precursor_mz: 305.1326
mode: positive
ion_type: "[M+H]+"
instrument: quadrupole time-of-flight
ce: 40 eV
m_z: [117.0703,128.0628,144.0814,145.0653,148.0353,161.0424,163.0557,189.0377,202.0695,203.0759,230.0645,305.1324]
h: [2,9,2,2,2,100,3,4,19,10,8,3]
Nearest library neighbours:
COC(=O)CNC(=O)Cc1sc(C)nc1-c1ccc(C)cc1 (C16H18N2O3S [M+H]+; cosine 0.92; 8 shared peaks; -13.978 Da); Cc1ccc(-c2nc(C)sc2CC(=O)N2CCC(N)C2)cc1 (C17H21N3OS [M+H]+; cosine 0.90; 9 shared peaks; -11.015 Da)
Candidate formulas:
C16H20N2O2S (+2.5 ppm), C14H25O3PS (-2.9 ppm), C13H24N2O2S2 (-8.5 ppm); 42 CHNOPSFCl formulas within 10 ppm
What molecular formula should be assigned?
C16H20N2O2S
Single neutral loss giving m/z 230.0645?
C3H9NO
Q: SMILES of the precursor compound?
Cc1ccc(-c2nc(C)sc2CC(=O)NC(C)CO)cc1
